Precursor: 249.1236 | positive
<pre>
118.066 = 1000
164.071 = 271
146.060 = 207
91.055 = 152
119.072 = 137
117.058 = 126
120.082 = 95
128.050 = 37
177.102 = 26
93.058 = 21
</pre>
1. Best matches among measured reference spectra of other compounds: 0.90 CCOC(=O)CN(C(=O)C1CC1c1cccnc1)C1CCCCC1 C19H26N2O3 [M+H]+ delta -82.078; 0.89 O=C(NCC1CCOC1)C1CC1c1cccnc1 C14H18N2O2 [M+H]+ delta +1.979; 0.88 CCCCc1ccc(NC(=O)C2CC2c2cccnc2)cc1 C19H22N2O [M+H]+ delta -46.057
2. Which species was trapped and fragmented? [M+H]+
3. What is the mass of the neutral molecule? 248.1161
4. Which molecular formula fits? C13H16N2O3
5. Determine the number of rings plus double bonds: 7
6. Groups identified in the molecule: carboxylic acid, amide, pyridine
7. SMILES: CC(C(=O)O)N(C)C(=O)C1CC1c1cccnc1
8. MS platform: Bruker timsTOF Pro 2
9. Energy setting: 40 eV
10. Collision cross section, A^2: 162.9
